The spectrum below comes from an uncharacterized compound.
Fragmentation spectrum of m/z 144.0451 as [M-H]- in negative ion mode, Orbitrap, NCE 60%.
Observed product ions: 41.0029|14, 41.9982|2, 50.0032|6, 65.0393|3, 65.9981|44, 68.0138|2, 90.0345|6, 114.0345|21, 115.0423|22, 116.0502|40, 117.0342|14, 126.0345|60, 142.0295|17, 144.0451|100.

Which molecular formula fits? C9H7NO
Chemical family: Indoles
Assigned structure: O=Cc1c[nH]c2ccccc12
Putative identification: INDOLE-3-CARBOXALDEHYDE
Producer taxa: Isatis tinctoria, Taraxacum mongolicum, Taraxacum formosanum, Streptomyces antibioticus and 15 more
